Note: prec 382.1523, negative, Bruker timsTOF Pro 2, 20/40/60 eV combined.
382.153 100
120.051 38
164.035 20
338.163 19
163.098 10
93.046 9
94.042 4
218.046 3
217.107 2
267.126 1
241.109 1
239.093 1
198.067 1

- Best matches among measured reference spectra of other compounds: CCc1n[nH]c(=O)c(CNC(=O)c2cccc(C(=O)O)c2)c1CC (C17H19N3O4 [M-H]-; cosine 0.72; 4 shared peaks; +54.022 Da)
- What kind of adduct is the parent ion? [M-H]-
- State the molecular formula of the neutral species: C19H21N5O4
- What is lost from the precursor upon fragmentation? CO2 (carbon dioxide) to 338.163
- Compound: 3-({3-oxo-3-[4-(pyrimidin-2-yl)piperazin-1-yl]propyl}carbamoyl)benzoic acid
- Translate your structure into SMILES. O=C(O)c1cccc(C(=O)NCCC(=O)N2CCN(c3ncccn3)CC2)c1
